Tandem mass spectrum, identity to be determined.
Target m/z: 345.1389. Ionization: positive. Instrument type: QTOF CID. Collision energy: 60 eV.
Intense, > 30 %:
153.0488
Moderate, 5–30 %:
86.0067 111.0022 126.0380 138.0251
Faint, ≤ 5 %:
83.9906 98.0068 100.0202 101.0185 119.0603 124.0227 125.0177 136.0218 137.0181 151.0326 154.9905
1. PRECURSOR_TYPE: [M+H]+
2. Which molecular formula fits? C17H20N4O2S
3. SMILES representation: CN1CCOc2ccc(NC(=O)C3CCCN3c3nccs3)cc21
4. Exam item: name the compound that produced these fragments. N-(4-methyl-3,4-dihydro-2H-1,4-benzoxazin-6-yl)-1-(1,3-thiazol-2-yl)pyrrolidine-2-carboxamide
